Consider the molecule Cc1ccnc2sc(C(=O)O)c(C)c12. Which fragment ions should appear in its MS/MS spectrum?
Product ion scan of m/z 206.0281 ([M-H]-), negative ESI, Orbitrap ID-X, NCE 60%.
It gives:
dominant: m/z 57.975; 116.050; 130.066; 161.030 [C9H7NS-]; 162.038 [C9H8NS-]
intermediate: m/z 134.025; 147.014 [C8H5NS-]
